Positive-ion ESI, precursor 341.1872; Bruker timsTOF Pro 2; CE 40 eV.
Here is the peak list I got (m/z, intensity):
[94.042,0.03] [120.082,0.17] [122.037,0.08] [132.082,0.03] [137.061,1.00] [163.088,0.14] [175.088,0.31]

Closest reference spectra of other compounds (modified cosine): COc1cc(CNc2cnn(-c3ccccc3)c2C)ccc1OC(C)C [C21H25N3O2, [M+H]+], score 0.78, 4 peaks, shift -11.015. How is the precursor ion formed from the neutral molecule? [M+H]+. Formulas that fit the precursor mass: C12H26ClFN6O2 (+2.8 ppm), C20H24N2O3 (+3.6 ppm), C15H30F2N2S2 (-5.7 ppm), C14H25N6O2P (+6.7 ppm), C15H24F4N2O2 (+7.4 ppm); 40 CHNOPSFCl formulas within 10 ppm. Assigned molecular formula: C20H24N2O3. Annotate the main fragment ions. 175.088 C10H11N2O+; 163.088 C9H11N2O+; 137.061 C8H9O2+; 122.037 C7H6O2+; 120.082 C8H10N+. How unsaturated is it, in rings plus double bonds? 10. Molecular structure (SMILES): C(C)(C)Oc1ccc(CNc2ccc3c(c2)C(=O)NCC3)cc1OC.
